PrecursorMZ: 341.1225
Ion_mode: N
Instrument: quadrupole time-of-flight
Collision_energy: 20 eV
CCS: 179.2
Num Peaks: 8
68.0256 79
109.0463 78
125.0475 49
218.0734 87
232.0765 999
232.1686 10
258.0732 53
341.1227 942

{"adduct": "[M-H]-", "formula": "C18H16F2N4O", "fragments": "258.0732 C15H10F2NO-, 232.0765 C16H10NO-, 218.0734 C11H9FN3O-, 109.0463 C7H6F-, 68.0256 C2H2N3-", "rdbe": "12", "groups": "amide, benzene ring, aryl fluoride", "smiles": "O=C(Cn1cncn1)NC(Cc1cccc(F)c1)c1cccc(F)c1"}
